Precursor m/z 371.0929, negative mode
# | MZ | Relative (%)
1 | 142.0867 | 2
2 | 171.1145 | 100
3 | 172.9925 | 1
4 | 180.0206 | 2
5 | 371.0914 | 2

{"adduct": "[M-H]-", "neutral_mass": "372.1007", "candidate_formulas": "C17H22Cl2N2O3 (-1.5 ppm), C11H16F4N6O2S (+2.7 ppm), C18H25ClO2S2 (+4.6 ppm); 139 CHNOPSFCl formulas within 10 ppm", "formula": "C17H22Cl2N2O3", "smiles": "N(C)(CC(=O)O)C1CCN(C(=O)C(C)c2c(Cl)cccc2Cl)CC1", "instrument": "Bruker timsTOF Pro 2", "collision_energy": "40 eV", "ccs": "178.4"}
